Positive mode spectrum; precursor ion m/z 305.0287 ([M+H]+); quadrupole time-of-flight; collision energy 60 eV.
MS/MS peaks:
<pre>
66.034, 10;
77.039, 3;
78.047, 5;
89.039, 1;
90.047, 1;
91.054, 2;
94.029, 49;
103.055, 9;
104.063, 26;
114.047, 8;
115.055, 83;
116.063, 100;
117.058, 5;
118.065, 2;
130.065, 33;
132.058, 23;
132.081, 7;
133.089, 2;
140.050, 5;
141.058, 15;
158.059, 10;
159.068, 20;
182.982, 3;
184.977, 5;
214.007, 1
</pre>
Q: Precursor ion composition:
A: C14H14BrN2O+
Q: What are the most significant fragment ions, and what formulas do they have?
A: 116.063 C9H8+, 115.055 C9H7+, 94.029 C5H4NO+
Q: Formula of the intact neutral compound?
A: C14H13BrN2O
Q: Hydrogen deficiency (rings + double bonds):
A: 9
Q: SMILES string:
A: O=C(c1ccc[nH]1)N1CCc2c(Br)cccc2C1
